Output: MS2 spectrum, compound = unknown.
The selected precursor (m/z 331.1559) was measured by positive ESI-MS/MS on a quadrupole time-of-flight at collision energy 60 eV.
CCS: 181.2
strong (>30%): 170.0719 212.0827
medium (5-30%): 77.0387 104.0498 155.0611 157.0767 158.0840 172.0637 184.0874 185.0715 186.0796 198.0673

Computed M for [M+H]+: 331.1559 - 1.0073 = 330.1486
Entry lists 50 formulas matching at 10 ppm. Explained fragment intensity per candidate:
C20H18N4O +1.7 ppm, 100%
C17H19FN4O2 -1.8 ppm, 100%
C10H16F2N10O +2.9 ppm, 85%
C13H15FN10 +6.4 ppm, 84%
Coverage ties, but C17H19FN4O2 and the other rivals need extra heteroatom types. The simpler C20H18N4O is right (+1.7 ppm; RDBE 14).
Diagnostic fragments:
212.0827 C12H10N3O+, loss of C8H9N
198.0673 C11H8N3O+, loss of C9H11N
185.0715 C11H9N2O+, loss of C9H10N2
184.0874 C11H10N3+, loss of C9H9NO
170.0719 C10H8N3+, loss of C10H11NO
158.0840 C10H10N2+, loss of C10H9N2O
157.0767 C10H9N2+, loss of C10H10N2O
104.0498 C7H6N+, loss of C13H13N3O
77.0387 C6H5+, loss of C14H14N4O; phenyl
Substructures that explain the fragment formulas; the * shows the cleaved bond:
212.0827 *CN(*)C(=O)c1cnc(-c2ccccc2)nc1
198.0673 *N(*)C(=O)c1cnc(-c2ccccc2)nc1
185.0715 *C(=O)c1cnc(-c2ccccc2)nc1
157.0767 *c1cnc(-c2ccccc2)nc1
Output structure c1ccccc1-c1ncc(C(=O)N2CCN(C)c3ccccc32)cn1, formula C20H18N4O.
